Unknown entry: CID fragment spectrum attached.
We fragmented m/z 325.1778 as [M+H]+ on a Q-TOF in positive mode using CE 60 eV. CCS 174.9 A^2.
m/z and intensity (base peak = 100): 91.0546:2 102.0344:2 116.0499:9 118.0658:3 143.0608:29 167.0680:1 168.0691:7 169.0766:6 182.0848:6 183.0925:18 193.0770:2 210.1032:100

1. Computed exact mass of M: 324.1699
2. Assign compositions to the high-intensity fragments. 210.1032 C13H12N3+; 183.0925 C12H11N2+; 182.0848 C12H10N2+; 169.0766 C11H9N2+; 168.0691 C11H8N2+; 143.0608 C9H7N2+
3. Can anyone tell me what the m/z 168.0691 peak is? C11H8N2+
4. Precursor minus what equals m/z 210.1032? C4H9N3O
5. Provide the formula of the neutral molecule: C17H20N6O
6. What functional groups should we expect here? methoxy, aniline nitrogen, benzene ring, pyrrolidine, pyrimidine
7. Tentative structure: COC1CC(c2nncn2C)N(c2nc(C)c3ccccc3n2)C1
